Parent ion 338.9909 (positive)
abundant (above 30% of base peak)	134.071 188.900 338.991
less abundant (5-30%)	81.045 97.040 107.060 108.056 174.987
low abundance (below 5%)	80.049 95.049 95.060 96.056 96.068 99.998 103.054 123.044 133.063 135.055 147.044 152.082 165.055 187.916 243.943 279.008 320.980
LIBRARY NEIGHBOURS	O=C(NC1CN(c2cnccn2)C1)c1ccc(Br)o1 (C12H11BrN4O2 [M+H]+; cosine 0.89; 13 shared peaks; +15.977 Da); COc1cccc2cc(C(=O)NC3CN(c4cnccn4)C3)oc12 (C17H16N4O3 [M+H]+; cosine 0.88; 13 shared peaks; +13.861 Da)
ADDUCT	[M+H]+
NEUTRAL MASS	337.9837
FORMULA	C12H11BrN4OS
FRAGMENTS	320.980 C12H10BrN4S+; 188.900 C5H2BrOS+; 134.071 C7H8N3+; 133.063 C7H7N3+; 108.056 C5H6N3+; 107.060 C6H7N2+; 97.040 C4H5N2O+; 81.045 C4H5N2+
NEUTRAL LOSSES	H2O (water) to 320.980
GROUPS	amide, thiophene, aryl bromide
SMILES	O=C(NC1CN(c2cnccn2)C1)c1cc(Br)cs1
INSTRUMENT	Orbitrap ID-X
COLLISION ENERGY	merged NCE 20/30/60
